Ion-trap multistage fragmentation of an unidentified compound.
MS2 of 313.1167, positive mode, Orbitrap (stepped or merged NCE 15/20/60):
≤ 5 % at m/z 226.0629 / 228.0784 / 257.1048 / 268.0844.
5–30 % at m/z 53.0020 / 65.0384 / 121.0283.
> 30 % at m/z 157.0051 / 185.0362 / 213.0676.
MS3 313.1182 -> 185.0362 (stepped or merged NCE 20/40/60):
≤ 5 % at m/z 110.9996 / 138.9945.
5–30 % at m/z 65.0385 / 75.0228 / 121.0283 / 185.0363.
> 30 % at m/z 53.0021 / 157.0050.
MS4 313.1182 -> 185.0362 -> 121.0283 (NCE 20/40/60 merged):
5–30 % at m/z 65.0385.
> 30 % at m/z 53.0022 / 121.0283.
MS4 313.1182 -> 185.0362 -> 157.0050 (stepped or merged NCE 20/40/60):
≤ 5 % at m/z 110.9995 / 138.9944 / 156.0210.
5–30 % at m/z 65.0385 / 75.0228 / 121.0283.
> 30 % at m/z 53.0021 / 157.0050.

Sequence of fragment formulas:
C12H18ClN6O2+ -(C3H8N6)-> C9H10ClO2+ -(C2H4)-> C7H6ClO2+
Precursor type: [M+H]+. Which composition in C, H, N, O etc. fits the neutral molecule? C12H17ClN6O2. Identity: N~1~-(3-chloro-4,5-diethoxybenzyl)-1H-tetrazole-1,5-diamine. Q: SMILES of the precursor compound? CCOc1cc(CNn2nnnc2N)cc(Cl)c1OCC.
